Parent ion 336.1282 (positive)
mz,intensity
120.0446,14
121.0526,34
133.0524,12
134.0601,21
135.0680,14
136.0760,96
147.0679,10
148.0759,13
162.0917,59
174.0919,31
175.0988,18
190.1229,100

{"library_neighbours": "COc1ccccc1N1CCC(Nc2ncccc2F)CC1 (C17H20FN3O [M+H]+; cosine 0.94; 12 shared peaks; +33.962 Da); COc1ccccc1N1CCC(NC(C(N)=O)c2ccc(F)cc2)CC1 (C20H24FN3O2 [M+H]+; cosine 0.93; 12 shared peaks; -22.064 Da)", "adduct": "[M+H]+", "neutral_mass": "335.1201", "formula": "C17H19ClFN3O", "fragments": "190.1229 C12H16NO+; 174.0919 C11H12NO+; 162.0917 C10H12NO+; 136.0760 C8H10NO+; 134.0601 C8H8NO+", "smiles": "COc1ccccc1N1CCC(Nc2ncc(Cl)cc2F)CC1", "instrument": "Bruker timsTOF Pro 2", "collision_energy": "40 eV"}
